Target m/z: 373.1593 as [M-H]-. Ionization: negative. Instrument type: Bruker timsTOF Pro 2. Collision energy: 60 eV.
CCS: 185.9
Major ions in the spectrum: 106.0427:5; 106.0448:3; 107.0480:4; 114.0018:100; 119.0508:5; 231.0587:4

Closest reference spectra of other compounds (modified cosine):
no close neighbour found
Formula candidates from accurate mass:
C20H26N2O3S (+0.4 ppm), C16H29ClF2O5 (-1.6 ppm), C19H31ClO3S (-4.5 ppm), C21H27O4P (+5.0 ppm), C17H30N2O3S2 (-8.6 ppm); 89 CHNOPSFCl formulas within 10 ppm
Deduce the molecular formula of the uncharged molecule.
C20H26N2O3S
Precursor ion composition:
C20H25N2O3S-
Note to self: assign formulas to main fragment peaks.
231.0587 C12H11N2OS-, 119.0508 C8H7O-, 114.0018 C4H4NOS-, 106.0427 C7H6O-
Structure, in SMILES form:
Cc1csc(=O)n1CCC(=O)N1CCC(CCc2ccc(O)cc2)CC1
Putative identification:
3-(3-{4-[2-(4-hydroxyphenyl)ethyl]piperidin-1-yl}-3-oxopropyl)-4-methyl-2,3-dihydro-1,3-thiazol-2-one
